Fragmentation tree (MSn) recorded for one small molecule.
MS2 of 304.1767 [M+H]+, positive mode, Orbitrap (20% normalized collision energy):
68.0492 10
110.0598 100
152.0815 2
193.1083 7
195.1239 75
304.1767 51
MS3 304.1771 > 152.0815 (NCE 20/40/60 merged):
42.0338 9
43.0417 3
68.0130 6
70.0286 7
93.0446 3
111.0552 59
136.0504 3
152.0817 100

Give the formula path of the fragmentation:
C15H22N5O2+ -(C8H12N2O)-> C7H10N3O+
{"formula": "C15H21N5O2", "smiles": "COc1cc(N2CCN(Cc3c(C)noc3C)CC2)ncn1", "name": "4-{4-[(3,5-dimethyl-1,2-oxazol-4-yl)methyl]piperazin-1-yl}-6-methoxypyrimidine"}
